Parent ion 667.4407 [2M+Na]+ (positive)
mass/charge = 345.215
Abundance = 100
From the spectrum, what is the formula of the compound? C18H30N2O3. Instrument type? Bruker timsTOF Pro 2. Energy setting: 40 eV. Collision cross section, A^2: 255.7.
